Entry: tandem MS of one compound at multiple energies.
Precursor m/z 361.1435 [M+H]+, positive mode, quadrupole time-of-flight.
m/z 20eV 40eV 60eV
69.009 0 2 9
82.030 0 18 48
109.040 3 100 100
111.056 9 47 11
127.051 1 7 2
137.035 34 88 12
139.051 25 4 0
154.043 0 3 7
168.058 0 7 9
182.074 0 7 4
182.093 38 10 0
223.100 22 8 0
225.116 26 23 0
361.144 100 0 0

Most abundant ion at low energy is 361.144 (C18H22ClN4O2+); at high energy it is 109.040 (C5H5N2O+).
{"fragments": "225.116 C12H18ClN2+; 223.100 C12H16ClN2+; 182.093 C8H12N3O2+; 139.051 C6H7N2O2+; 137.035 C6H5N2O2+; 111.056 C5H7N2O+; 109.040 C5H5N2O+; 82.030 C4H4NO+", "formula": "C18H21ClN4O2", "smiles": "C1CN(C(=O)Cn2cccnc2=O)CCCN1c1cccc(Cl)c1C"}
